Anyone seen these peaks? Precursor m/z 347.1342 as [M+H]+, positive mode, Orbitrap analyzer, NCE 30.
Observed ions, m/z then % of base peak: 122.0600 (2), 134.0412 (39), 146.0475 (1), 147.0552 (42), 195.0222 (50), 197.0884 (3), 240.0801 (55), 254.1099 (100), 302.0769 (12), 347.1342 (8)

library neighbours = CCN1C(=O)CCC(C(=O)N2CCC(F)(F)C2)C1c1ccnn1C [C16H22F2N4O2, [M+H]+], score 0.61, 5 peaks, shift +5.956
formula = C14H20F2N4O2S
smiles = CN=S(=O)(c1ccc(NC(=O)N2CCC(F)(F)C2)cc1)N(C)C
